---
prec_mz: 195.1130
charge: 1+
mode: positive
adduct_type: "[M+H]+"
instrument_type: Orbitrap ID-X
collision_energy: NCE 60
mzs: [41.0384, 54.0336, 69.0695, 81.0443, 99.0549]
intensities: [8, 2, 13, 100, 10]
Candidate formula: C10H14N2O2. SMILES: C(C(=O)O)c1ccn(C2CCCC2)n1.
